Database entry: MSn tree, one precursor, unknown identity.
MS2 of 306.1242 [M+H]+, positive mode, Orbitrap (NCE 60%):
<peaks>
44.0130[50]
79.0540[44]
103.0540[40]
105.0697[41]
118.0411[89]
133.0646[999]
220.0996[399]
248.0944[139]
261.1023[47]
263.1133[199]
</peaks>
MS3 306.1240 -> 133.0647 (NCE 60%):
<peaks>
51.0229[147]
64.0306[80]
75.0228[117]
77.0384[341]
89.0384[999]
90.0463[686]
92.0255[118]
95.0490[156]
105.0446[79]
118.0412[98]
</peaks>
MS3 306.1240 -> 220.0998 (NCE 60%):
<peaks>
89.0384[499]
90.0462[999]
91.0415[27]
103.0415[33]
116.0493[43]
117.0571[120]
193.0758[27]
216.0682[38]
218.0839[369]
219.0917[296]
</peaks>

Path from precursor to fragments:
C18H16N3O2+ -(C3H4NO2)-> C15H12N2+
Question: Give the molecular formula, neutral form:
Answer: C18H15N3O2
Question: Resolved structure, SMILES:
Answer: COc1ccc(-c2ccnc(-c3ccc(C(N)=O)cc3)n2)cc1
Question: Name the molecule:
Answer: 4-[4-(4-methoxyphenyl)-2-pyrimidinyl]benzamide
